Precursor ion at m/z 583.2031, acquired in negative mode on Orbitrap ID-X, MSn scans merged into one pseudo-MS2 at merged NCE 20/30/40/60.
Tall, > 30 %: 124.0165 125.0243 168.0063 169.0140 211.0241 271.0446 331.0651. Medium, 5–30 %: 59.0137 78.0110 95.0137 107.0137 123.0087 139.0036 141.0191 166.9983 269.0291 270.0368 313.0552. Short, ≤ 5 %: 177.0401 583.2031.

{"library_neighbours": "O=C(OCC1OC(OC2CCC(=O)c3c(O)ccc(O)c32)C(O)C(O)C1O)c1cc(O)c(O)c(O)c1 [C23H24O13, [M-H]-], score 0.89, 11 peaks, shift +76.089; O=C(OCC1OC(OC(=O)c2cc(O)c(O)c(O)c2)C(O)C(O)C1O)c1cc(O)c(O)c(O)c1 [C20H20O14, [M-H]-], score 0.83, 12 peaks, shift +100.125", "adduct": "[M-H]-", "neutral_mass": "584.2105", "candidate_formulas": "C27H36O14 (-0.2 ppm), C23H36Cl2F2N6O5 (+2.0 ppm), C21H44Cl2FN4O5PS (-4.7 ppm), C17H35ClF2N8O10 (-5.0 ppm); 337 CHNOPSFCl formulas within 5 ppm", "formula": "C27H36O14", "fragments": "271.0446 C11H11O8-; 211.0241 C9H7O6-; 169.0140 C7H5O5-; 125.0243 C6H5O3-; 124.0165 C6H4O3-", "diagnostic_ions": "169.0140 = gallate, 59.0137 = acetate or sugar cross-ring ion", "groups": "ester; ketone; phenol; alcohol; glycoside; benzene ring", "smiles": "CC(C)(O)C=C1C(=O)C(C)(C)C(=O)C(C)(C)C1(O)OC1OC(COC(=O)c2cc(O)c(O)c(O)c2)C(O)C(O)C1O"}
